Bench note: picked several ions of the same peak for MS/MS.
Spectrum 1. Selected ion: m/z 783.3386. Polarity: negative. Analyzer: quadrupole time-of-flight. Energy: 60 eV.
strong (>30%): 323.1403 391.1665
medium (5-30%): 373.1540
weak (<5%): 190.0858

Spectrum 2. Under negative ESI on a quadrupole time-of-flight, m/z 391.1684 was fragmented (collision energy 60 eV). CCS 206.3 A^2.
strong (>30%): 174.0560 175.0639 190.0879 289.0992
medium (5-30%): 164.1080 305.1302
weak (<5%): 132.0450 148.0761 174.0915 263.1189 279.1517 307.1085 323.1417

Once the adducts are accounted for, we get 392.1729 from 783.3386 as [2M-H]-; 392.1757 from 391.1684 as [M-H]-.
State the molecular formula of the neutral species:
C23H24N2O4
Main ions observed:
from the [2M-H]- precursor, 391.1665 C23H23N2O4-, 373.1540 C23H21N2O3-, 323.1403 C19H19N2O3-, 190.0858 C11H12NO2-
Putative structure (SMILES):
Cc1ccc(C(=O)Nc2cc(C(C)(C)C)ccc2O)cc1NC(=O)c1ccco1
